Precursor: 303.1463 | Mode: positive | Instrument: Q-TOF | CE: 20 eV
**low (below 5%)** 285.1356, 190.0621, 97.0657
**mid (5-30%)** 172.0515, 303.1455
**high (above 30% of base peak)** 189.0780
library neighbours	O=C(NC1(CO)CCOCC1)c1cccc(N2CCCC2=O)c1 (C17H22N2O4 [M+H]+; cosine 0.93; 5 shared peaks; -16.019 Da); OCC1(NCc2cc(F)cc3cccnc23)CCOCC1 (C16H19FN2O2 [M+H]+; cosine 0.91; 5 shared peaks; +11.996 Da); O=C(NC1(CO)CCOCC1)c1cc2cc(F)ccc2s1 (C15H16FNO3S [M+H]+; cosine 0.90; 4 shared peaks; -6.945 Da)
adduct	[M+H]+
candidate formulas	C14H26Cl2F2 (+3.5 ppm), C15H18N4O3 (+3.8 ppm), C7H23ClN8OS (-4.6 ppm), C12H19F5N2O (-9.0 ppm); 32 CHNOPSFCl formulas within 10 ppm
formula	C15H18N4O3
fragments	189.0780 C9H9N4O+; 172.0515 C9H6N3O+
smiles	O=C(NC1(CO)CCOCC1)c1ncn(-c2ccccc2)n1
